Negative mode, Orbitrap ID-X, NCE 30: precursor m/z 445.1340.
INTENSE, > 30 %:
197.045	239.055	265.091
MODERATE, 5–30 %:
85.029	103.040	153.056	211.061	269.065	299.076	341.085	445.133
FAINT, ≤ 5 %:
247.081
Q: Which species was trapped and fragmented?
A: [M-H]-
Q: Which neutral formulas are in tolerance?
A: C16H18N10O6 (+0.4 ppm), C19H26O12 (-2.6 ppm), C17H24F5N2O4P (+4.2 ppm); 129 CHNOPSFCl formulas within 5 ppm
Q: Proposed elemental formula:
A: C19H26O12
Q: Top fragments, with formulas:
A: 299.076 C13H15O8-, 265.091 C10H17O8-, 239.055 C11H11O6-, 197.045 C9H9O5-, 103.040 C4H7O3-
Q: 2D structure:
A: COc1cc(C(=O)OCC2OC(OC(C)(C)C(=O)O)C(O)C(O)C2O)cc(OC)c1O
